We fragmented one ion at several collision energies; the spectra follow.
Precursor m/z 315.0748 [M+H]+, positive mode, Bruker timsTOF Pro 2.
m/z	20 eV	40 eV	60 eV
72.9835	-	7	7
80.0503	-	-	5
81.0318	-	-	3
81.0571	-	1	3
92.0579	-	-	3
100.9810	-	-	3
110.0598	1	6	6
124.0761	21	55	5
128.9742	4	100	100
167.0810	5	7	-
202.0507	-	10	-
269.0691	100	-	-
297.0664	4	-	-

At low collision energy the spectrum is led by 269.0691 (C12H14ClN2O3+); at high energy, 128.9742 (C5H2ClO2+) takes over.
fragments: 269.0691 C12H14ClN2O3+; 202.0507 C11H8NO3+; 128.9742 C5H2ClO2+; 124.0761 C7H10NO+
formula: C13H15ClN2O5
smiles: CNC(=O)C1CCC(C(=O)O)N(C(=O)c2ccc(Cl)o2)C1
